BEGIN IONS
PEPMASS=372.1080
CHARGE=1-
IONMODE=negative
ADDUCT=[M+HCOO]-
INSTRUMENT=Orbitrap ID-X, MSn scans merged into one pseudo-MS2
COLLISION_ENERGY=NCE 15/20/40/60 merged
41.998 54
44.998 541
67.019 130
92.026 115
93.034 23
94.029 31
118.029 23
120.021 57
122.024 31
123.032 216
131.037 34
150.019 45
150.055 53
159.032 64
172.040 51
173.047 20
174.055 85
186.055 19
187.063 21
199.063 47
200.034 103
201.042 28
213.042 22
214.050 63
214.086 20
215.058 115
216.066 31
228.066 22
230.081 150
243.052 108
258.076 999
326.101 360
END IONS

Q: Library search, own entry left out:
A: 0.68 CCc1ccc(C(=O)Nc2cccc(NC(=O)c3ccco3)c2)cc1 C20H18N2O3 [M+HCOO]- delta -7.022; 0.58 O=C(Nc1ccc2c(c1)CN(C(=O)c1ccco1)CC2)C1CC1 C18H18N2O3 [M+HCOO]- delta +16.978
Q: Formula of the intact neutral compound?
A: C18H17NO5
Q: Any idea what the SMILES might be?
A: COc1ccc(C(=O)NCC(O)(c2ccoc2)c2ccco2)cc1
